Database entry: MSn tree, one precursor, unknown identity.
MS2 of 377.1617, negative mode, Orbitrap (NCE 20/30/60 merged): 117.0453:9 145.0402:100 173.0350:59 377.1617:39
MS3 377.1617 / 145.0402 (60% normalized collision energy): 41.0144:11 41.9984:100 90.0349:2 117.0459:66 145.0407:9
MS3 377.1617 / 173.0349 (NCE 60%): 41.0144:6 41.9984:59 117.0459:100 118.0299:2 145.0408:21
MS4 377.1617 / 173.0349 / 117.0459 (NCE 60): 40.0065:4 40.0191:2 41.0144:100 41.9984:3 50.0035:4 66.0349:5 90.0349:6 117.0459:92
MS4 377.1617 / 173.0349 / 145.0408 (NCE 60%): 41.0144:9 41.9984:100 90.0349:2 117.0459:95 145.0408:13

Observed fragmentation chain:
C21H21N4O3-, minus C13H16N2O2 gives C8H5N2O-
C21H21N4O3-, minus C12H16N2O gives C9H5N2O2-, minus C2O2 gives C7H5N2-
C21H21N4O3-, minus C12H16N2O gives C9H5N2O2-, minus CO gives C8H5N2O-
Ion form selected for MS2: [M-H]-
Anyone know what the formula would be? C21H22N4O3
Predicted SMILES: c1cccc(C(=O)N2CCCN(C(=O)Cn3c(=O)[nH]c4ccccc43)CC2)c1
